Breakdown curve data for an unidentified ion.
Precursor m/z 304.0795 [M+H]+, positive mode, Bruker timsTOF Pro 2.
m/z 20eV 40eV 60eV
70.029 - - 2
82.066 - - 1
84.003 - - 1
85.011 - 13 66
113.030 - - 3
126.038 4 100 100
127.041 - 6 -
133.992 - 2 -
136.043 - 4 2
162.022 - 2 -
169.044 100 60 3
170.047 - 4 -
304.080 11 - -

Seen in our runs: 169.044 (C7H9N2OS+) tops the low-energy scan, 126.038 (C6H8NS+) tops the high-energy scan.
formula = C11H17N3O3S2
smiles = Cc1nc(CCNC(=O)N2CCS(=O)(=O)CC2)cs1
